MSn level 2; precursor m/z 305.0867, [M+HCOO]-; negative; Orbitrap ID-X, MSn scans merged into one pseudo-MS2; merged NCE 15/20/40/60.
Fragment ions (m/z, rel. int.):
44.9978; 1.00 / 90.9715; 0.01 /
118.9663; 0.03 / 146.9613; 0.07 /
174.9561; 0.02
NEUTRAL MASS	260.0885
FORMULA	C10H11F3N4O
SMILES	O=C(C1CC1)N1CCn2c(nnc2C(F)(F)F)C1
